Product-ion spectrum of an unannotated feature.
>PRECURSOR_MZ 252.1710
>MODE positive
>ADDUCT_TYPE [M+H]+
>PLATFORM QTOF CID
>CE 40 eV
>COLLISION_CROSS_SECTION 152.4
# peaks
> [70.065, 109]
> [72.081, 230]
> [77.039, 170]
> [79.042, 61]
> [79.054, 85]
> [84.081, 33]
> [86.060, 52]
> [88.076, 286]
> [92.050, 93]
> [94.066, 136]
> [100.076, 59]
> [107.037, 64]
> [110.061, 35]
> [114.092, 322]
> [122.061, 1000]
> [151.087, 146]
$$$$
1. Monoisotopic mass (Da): 251.1634
2. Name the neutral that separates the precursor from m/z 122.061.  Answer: C6H14N2O
3. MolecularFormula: C13H21N3O2
4. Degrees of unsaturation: 5
5. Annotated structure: C1COC(CNCc2cccc(OC)n2)CN1C
